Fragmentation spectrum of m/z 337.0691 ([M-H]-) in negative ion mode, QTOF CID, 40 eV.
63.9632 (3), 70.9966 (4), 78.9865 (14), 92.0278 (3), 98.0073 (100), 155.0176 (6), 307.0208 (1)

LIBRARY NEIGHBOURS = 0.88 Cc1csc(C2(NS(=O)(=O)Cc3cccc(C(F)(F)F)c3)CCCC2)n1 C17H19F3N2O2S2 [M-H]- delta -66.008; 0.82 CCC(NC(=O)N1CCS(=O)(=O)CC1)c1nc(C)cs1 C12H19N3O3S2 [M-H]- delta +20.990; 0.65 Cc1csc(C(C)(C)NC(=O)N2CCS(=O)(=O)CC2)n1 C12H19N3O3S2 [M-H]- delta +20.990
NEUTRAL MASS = 338.0759
FORMULA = C15H18N2O3S2
FRAGMENTS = 155.0176 C7H7O2S-; 98.0073 C4H4NS-; 78.9865 CH3O2S-
SMILES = Cc1csc(C(C)(C)NC(=O)c2cccc(S(C)(=O)=O)c2)n1
NAME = 3-methanesulfonyl-N-[2-(4-methyl-1,3-thiazol-2-yl)propan-2-yl]benzamide
